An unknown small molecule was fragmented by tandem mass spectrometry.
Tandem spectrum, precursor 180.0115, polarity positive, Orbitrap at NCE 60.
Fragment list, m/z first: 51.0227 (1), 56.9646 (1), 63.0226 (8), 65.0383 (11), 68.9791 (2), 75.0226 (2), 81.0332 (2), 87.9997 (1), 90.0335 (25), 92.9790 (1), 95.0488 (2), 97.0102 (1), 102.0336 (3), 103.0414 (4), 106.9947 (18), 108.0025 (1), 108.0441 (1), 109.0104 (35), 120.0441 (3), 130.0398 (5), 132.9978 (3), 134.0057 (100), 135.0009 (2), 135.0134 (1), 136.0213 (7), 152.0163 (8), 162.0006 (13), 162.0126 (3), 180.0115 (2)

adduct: [M+H]+
fragments: 162.0006 C8H4NOS+; 152.0163 C7H6NOS+; 136.0213 C7H6NS+; 134.0057 C7H4NS+
formula: C8H5NO2S
smiles: O=C(O)c1cccc2cnsc12
